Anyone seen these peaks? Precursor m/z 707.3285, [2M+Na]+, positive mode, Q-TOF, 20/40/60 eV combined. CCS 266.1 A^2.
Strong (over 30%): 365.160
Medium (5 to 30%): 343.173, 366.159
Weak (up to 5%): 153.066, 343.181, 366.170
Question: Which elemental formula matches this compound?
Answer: C18H22N4O3
Question: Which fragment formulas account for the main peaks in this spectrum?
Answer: 153.066 C7H9N2O2+
Question: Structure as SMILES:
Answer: Cn1cc(CN(C(=O)c2ccccc2)C2CCNC2)c(=O)n(C)c1=O
